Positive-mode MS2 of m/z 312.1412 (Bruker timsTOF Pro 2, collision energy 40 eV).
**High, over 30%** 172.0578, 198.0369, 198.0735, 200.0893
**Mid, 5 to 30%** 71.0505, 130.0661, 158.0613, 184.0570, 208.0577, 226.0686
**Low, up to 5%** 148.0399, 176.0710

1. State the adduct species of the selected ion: [M+H]+
2. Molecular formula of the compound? C16H19F2NO3
3. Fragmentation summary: 226.0686 C11H10F2NO2+, 208.0577 C11H8F2NO+, 200.0893 C10H12F2NO+, 198.0735 C10H10F2NO+, 198.0369 C9H6F2NO2+, 184.0570 C9H8F2NO+, 172.0578 C8H8F2NO+, 71.0505 C4H7O+
4. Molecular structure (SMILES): O=C(CC1CCCO1)N1CCCc2cc(OC(F)F)ccc21
